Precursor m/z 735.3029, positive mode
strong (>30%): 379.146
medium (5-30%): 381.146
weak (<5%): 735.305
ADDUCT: [2M+Na]+
FORMULA: C20H24N2O2S
INSTRUMENT: Bruker timsTOF Pro 2
COLLISION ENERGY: 20 eV
CCS: 270.1
